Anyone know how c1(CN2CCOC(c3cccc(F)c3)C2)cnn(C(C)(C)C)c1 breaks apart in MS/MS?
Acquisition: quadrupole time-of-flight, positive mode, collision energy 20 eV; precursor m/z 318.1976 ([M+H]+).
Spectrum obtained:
S (> 30 %): [137.1078 [C8H13N2+] 81.0451 [C4H5N2+]]
M (5–30 %): [262.1350 [C14H17FN3O+]]
Collision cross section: 183.8
